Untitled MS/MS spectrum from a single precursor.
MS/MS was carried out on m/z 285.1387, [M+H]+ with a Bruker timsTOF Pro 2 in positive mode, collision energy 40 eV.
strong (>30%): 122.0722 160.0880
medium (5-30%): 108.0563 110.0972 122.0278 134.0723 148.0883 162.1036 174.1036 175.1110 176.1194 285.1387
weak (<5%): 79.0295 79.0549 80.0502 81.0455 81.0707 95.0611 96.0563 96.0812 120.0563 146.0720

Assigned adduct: [M+H]+. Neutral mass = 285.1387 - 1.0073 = 284.1314 Da.
Mass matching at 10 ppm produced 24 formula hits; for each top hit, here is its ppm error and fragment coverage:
C10H14F2N8 +1.7 ppm, 100%
C12H20N4O2S +2.6 ppm, 100%
C17H17FN2O -3.8 ppm, 100%
C14H18F2N2O2 -7.8 ppm, 100%
C13H21N2O3P +8.6 ppm, 100%
Fragments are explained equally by C12H20N4O2S and C10H14F2N8; identified formula C12H20N4O2S (+2.6 ppm, RDBE 5).
Interpreting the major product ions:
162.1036 C9H12N3+, loss of C3H9NO2S
160.0880 C9H10N3+, loss of C3H11NO2S
148.0883 C8H10N3+, loss of C4H11NO2S
122.0722 C6H8N3+, loss of C6H13NO2S
108.0563 C5H6N3+, loss of C7H15NO2S
Cleaved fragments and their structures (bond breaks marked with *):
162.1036 *C1CCCN(c2ncccn2)C1
160.0880 *C1CCCN(c2ncccn2)C1
148.0883 *CCCN(C*)c1ncccn1
Record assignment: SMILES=CN(CC1CCCN(c2ncccn2)C1)S(C)(=O)=O; formula=C12H20N4O2S
